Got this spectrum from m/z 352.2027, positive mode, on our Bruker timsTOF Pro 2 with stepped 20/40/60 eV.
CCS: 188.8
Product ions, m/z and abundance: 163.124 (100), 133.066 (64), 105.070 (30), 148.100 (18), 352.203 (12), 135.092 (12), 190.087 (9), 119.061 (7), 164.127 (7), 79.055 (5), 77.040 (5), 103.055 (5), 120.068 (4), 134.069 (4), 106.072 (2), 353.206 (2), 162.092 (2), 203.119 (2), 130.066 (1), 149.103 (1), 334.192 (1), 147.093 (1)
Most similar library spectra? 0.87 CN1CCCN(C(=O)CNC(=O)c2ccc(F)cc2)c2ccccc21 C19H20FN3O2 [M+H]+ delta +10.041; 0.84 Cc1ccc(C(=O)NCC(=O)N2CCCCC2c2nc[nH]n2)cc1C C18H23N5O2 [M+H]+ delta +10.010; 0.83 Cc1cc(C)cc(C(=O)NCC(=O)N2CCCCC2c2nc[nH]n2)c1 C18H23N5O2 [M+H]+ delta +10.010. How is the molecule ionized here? [M+H]+. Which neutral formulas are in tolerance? C21H25N3O2 (+2.1 ppm), C14H30N3O5P (+8.9 ppm), C19H24F3N3 (+9.1 ppm); 32 CHNOPSFCl formulas within 10 ppm. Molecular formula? C21H25N3O2. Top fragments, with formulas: 190.087 C11H12NO2+, 163.124 C10H15N2+, 148.100 C9H12N2+, 135.092 C8H11N2+, 133.066 C9H9O+, 119.061 C7H7N2+, 105.070 C8H9+, 79.055 C6H7+. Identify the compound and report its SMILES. Cc1cc(C)cc(C(=O)NCC(=O)N2CCCN(C)c3ccccc32)c1.
